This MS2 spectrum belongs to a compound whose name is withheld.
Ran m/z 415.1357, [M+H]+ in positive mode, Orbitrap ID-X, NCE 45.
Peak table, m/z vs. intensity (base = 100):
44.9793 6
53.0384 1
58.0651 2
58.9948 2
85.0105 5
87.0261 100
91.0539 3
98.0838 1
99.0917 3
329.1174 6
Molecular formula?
C18H26N2O5S2
Detected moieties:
ester; methoxy; tertiary amine; sulfonamide; thioether; benzene ring
Structure, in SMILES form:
COC(=O)c1ccc(OC)c(S(=O)(=O)N2CCCN(C3CCSC3)CC2)c1
